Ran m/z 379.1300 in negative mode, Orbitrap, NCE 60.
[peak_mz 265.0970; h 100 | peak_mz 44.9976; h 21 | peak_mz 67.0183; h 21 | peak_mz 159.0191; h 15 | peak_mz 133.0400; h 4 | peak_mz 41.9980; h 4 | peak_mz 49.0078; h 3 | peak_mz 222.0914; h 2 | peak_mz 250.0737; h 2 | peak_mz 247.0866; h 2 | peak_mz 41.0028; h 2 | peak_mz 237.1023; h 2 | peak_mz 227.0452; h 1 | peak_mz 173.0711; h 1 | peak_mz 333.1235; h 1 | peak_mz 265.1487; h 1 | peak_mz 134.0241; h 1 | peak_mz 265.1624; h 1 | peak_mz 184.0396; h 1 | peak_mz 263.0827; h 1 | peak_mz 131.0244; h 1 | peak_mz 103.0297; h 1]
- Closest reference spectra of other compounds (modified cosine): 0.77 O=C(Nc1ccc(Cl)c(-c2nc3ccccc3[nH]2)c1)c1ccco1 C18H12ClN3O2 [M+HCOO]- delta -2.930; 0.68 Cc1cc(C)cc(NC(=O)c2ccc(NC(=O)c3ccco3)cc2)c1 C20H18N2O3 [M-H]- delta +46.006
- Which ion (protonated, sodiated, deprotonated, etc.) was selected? [M+HCOO]-
- Anyone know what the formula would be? C20H18N2O3
- What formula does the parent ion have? C21H19N2O5-
- Which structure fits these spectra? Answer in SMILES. CCc1ccc(C(=O)Nc2cccc(NC(=O)c3ccco3)c2)cc1
- Chemical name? N-{3-[(4-ethylbenzoyl)amino]phenyl}-2-furamide
